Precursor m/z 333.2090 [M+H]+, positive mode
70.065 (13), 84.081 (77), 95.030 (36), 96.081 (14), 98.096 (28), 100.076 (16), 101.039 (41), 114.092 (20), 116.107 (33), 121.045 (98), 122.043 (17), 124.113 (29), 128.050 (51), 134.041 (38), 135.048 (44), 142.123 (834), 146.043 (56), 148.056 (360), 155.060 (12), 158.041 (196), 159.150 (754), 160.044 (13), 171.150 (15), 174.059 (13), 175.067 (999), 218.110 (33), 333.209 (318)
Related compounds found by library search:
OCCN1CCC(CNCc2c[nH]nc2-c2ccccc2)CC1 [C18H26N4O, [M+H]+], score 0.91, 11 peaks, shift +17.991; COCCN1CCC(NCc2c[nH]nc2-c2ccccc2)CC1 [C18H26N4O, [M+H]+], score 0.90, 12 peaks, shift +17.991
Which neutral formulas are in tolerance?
C17H32O4S (-1.2 ppm), C18H25FN4O (+1.5 ppm), C8H26F2N10S (-4.0 ppm), C13H25F5N4 (+5.4 ppm), C19H34Cl2 (-6.1 ppm); 22 CHNOPSFCl formulas within 10 ppm
Q: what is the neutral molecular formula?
C18H25FN4O
In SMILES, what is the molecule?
CC1CN(CCNCc2c[nH]nc2-c2ccc(F)cc2)CC(C)O1
MS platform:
Bruker timsTOF Pro 2
Energy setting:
20/40/60 eV combined
Collision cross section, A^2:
170.9
